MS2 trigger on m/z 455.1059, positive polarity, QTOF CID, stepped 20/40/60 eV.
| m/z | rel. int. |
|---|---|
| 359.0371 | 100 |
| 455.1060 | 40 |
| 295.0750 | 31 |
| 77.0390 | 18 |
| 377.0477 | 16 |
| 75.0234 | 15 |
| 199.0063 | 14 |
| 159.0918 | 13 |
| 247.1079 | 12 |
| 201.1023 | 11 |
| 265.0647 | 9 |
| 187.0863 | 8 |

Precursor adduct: [M+H]+. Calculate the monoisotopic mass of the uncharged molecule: 454.0981. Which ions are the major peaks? 359.0371 C13H15N2O6S2+, 295.0750 C13H15N2O4S+, 77.0390 C6H5+. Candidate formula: C18H22N4O6S2. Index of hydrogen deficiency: 10. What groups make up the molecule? methoxy; benzene ring; pyrazole. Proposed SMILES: c1(OC)cc(OC)c(S(=O)(=O)n2nc(C)cc2C)cc1S(=O)(=O)n1nc(C)cc1C.
